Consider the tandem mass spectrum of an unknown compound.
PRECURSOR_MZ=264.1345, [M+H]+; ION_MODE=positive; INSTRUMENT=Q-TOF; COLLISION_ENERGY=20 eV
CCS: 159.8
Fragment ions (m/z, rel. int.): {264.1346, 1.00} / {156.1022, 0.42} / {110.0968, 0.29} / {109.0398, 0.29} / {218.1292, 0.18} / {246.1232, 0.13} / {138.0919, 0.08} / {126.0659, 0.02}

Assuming [M+H]+, what neutral mass results? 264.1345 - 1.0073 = 263.1272 Da.
Considering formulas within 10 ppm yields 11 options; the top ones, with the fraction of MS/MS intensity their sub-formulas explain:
C13H17N3O3 +0.9 ppm, 89%
C10H18FN3O4 -3.5 ppm, 56%
C7H18N7O2P +4.8 ppm, 56%
C11H22NO4P -5.4 ppm, 56%
Scoring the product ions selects C13H17N3O3 (mass error +0.9 ppm, RDBE 7).
Main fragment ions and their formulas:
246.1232 C13H16N3O2+, loss of water (H2O)
218.1292 C12H16N3O+, loss of formic acid (or H2O + CO) (CH2O2)
156.1022 C8H14NO2+, loss of C5H4N2O
110.0968 C7H12N+, loss of C6H6N2O3
109.0398 C5H5N2O+, loss of C8H13NO2
Likely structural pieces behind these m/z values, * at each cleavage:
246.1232 *C(=O)C12CCCC1N(C(=O)c1c[nH]c(C)n1)CC2
218.1292 *C12CCCC1N(C(=O)c1c[nH]c(C)n1)CC2
156.1022 *N1CCC2(C(=O)O)CCCC12
110.0968 *N1CCC2(*)CCCC12
Record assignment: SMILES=Cc1nc(C(=O)N2CCC3(C(=O)O)CCCC23)c[nH]1; formula=C13H17N3O3
